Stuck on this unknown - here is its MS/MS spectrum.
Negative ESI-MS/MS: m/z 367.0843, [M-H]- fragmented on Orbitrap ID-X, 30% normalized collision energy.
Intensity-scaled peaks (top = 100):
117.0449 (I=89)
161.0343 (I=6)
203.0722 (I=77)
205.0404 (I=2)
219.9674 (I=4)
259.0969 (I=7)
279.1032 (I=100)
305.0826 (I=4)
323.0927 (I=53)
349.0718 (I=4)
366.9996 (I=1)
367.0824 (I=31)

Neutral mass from [M-H]-: 367.0843 + 1.0073 = 368.0916 Da.
Elemental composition C18H13FN4O4 (-1.4 ppm, RDBE 14), picked from 69 formulas within 5 ppm.
Given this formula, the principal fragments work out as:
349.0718 C18H10FN4O3-, loss of water (H2O)
323.0927 C17H12FN4O2-, loss of carbon dioxide (CO2)
305.0826 C17H10FN4O-, loss of CH2O3
279.1032 C16H12FN4-, loss of C2O4
259.0969 C16H11N4-, loss of C2HFO4
Result: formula C18H13FN4O4, SMILES O=C(O)c1ccc(Nc2nc(Nc3cccc(C(=O)O)c3)ncc2F)cc1
